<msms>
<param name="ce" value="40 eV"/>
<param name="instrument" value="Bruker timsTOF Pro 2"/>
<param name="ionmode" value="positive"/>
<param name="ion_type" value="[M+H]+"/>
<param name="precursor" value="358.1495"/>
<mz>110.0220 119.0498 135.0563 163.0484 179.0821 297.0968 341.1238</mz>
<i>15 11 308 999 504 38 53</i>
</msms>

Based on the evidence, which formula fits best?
C15H18F3N5O2
Structure, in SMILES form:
CC1Cc2c(C(=O)NCc3cc(C(F)(F)F)n(C)n3)n[nH]c2C(C)O1
